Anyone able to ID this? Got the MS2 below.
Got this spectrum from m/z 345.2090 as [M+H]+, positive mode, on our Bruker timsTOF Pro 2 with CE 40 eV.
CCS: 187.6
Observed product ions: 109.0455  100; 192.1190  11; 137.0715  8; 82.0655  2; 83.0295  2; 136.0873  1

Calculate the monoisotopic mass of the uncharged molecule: 344.2012
Which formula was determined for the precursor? C19H26FN4O+
Exercise: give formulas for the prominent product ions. 192.1190 C12H15FN+, 137.0715 C7H9N2O+, 109.0455 C7H6F+
Propose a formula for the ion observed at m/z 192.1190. C12H15FN+
Diagnostic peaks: 109.0455 = fluorobenzyl
Provide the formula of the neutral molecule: C19H25FN4O
Which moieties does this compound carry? amide, tertiary amine, benzene ring, piperidine, pyrazole, aryl fluoride
Structure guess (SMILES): C1CN(Cc2ccc(F)cc2)CCC1NC(=O)c1cc(C(C)C)[nH]n1
Title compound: N-{1-[(4-fluorophenyl)methyl]piperidin-4-yl}-5-(propan-2-yl)-1H-pyrazole-3-carboxamide
